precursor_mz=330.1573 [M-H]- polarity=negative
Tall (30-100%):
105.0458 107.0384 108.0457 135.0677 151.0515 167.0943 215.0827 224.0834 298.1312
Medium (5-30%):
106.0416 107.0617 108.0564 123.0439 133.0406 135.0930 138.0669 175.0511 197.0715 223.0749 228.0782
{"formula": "C16H21N5O3", "fragments": "167.0943 C7H11N4O-, 108.0457 C6H6NO-, 105.0458 C6H5N2-", "smiles": "CCOc1nc(C)ccc1C(=O)N1CC(OC)C(c2c[nH]nn2)C1", "instrument": "Bruker timsTOF Pro 2", "collision_energy": "40 eV", "ccs": "185.0"}
